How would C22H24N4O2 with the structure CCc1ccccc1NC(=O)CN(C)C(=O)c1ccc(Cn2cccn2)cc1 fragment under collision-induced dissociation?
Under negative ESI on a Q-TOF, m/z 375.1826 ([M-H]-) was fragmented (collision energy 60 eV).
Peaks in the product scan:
M/Z  RelativeIntensity  assignment
67.030  1.00  C3H3N2-
115.043  0.07  C8H5N-
120.083  0.06  C8H10N-
157.078  0.14  C10H9N2-
158.062  0.10  C10H8NO-
CCS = 198.5
